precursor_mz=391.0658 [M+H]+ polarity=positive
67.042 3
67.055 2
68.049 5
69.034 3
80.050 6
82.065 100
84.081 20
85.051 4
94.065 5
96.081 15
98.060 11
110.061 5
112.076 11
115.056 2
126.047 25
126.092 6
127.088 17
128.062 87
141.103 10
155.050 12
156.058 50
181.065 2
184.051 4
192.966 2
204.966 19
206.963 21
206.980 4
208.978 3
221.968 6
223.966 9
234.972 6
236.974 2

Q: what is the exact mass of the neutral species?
390.0579
Based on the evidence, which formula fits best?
C18H19BrN2O3
Fragment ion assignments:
204.966 C10H6Br+, 156.058 C11H8O+, 128.062 C10H8+, 127.088 C6H11N2O+, 126.047 C10H6+, 96.081 C6H10N+, 84.081 C5H10N+, 82.065 C5H8N+
Characteristic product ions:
84.081 = tetrahydropyridinium (piperidine type)
Propose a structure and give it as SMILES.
NC(=O)C1CCN(C(=O)COc2ccc3cc(Br)ccc3c2)CC1
MS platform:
Bruker timsTOF Pro 2
Energy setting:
60 eV
Collision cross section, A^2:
190.8
